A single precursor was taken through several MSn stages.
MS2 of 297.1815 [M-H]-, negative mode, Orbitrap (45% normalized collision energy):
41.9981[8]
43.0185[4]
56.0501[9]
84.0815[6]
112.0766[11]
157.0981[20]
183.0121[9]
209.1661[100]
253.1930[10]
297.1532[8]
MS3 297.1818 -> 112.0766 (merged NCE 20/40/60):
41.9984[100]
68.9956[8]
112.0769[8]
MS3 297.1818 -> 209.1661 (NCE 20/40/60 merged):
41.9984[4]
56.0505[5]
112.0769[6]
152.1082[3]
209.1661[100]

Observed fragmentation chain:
C15H25N2O4- -(C9H15NO3)-> C6H10NO-
C15H25N2O4- -(C3H4O3)-> C12H21N2O-
Assigned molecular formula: C15H26N2O4. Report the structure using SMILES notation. CC1OC(C)C(C(=O)N2CCCN(CC(=O)O)CC2)C1C.
